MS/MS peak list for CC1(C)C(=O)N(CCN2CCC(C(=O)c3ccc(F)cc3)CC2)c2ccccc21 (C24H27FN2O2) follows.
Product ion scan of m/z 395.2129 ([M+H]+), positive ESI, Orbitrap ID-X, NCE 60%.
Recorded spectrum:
118.0652 13 [C8H8N+]
131.0731 6 [C9H9N+]
132.0809 5 [C9H10N+]
144.0810 4 [C10H10N+]
145.0888 20 [C10H11N+]
160.1122 100 [C11H14N+]
173.0839 7 [C11H11NO+]
188.1072 75 [C12H14NO+]
